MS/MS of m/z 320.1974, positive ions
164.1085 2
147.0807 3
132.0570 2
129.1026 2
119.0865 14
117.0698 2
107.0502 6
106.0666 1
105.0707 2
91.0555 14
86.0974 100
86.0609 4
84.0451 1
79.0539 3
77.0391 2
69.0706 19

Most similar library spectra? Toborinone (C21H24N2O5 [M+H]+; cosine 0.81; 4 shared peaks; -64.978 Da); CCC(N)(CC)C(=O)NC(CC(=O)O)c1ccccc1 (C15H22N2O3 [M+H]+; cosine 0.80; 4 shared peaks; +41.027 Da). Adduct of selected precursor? [M+H]+. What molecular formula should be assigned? C17H25N3O3. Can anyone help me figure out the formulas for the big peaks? 119.0865 C9H11+, 107.0502 C7H7O+, 91.0555 C7H7+, 86.0974 C5H12N+, 86.0609 C4H8NO+, 79.0539 C6H7+, 69.0706 C5H9+. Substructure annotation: amide, urea, benzene ring. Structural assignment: CCC(C)C(NC(N)=O)C(=O)N1Cc2ccccc2OCC1C. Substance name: [3-methyl-1-(3-methyl-2,3,4,5-tetrahydro-1,4-benzoxazepin-4-yl)-1-oxopentan-2-yl]urea. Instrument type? Bruker timsTOF Pro 2. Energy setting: 60 eV. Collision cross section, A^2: 172.7.
